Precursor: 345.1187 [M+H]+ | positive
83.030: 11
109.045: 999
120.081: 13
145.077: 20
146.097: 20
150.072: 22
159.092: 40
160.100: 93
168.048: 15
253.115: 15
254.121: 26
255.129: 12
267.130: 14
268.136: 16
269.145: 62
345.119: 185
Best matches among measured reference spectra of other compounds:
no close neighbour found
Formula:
C17H17FN4OS
Precursor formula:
C17H18FN4OS+
Telltale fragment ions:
109.045 = fluorobenzyl
Structure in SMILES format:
Cc1cccc(C)c1-n1nnnc1CS(=O)Cc1ccc(F)cc1
Assigned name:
1-(2,6-dimethylphenyl)-5-{[(4-fluorophenyl)methanesulfinyl]methyl}-1H-1,2,3,4-tetrazole
Instrument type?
Bruker timsTOF Pro 2
Which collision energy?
20 eV
CCS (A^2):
172.1
